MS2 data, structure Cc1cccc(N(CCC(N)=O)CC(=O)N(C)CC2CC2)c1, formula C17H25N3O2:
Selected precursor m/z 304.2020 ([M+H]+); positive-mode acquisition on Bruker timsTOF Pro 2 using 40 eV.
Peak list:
strong (>30%): 120.081 [C8H10N+] 191.118 [C11H15N2O+]
medium (5-30%): 162.092 [C10H12NO+] 134.097 [C9H12N+] 98.097 [C6H12N+] 72.045 [C3H6NO+] 174.128 174.092 [C11H12NO+]
weak (<5%): 148.077 [C9H10NO+] 150.092 [C9H12NO+] 189.102 [C11H13N2O+] 132.081 [C9H10N+] 118.066 [C8H8N+]
